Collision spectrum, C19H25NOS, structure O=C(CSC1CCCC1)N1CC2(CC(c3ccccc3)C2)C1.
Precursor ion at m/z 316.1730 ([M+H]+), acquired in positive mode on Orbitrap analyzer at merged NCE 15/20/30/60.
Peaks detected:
(67.0539 | 46)
(69.0696 | 74)
(79.0539 | 58)
(91.0539 | 489)
(104.0163 | 41)
(115.0545 | 90)
(128.0618 | 43)
(129.0696 | 397)
(142.0774 | 78)
(157.1010 | 224)
(174.1278 | 78)
(215.0866 | 334)
(248.1105 | 430)
(316.1727 | 1000)
